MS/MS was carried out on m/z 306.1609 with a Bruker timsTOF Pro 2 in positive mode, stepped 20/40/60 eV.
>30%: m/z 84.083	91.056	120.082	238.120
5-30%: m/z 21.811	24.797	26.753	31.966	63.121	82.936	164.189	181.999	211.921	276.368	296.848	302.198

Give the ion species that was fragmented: [M+H-2H2O]+. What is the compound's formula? C19H23N3O3. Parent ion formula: C19H20N3O+. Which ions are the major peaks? 120.082 C8H10N+; 91.056 C7H7+. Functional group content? amide; benzene ring; pyridine. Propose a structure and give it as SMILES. CCNC(=O)c1ccc(C)c(NC(=O)c2ccc(C)nc2OCC)c1.
